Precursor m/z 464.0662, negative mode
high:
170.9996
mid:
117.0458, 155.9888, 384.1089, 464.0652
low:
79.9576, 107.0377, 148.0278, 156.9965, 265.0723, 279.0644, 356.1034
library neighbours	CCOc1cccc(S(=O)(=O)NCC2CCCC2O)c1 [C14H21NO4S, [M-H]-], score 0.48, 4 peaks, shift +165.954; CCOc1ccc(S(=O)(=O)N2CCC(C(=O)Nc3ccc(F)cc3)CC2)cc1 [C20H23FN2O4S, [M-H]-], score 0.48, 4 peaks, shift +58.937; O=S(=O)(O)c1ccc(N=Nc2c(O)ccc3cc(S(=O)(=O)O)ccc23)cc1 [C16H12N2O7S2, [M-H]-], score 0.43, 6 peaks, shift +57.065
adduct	[M-H]-
candidate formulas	C24H12ClN7O2 (-1.3 ppm), C21H15N5O6S (-1.8 ppm), C13H21F6NO6S2 (+4.4 ppm); 190 CHNOPSFCl formulas within 5 ppm
formula	C21H15N5O6S
fragments	384.1089 C21H14N5O3-; 155.9888 C6H4O3S-; 107.0377 C6H5NO-
neutral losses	O3S (sulfur trioxide) to 384.1089
smiles	O=c1c(N=Nc2ccc(S(=O)(=O)O)cc2)c(-c2ccc([N+](=O)[O-])cc2)[nH]n1-c1ccccc1
name	PHPS1
instrument	Orbitrap ID-X
collision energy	45% (normalized)
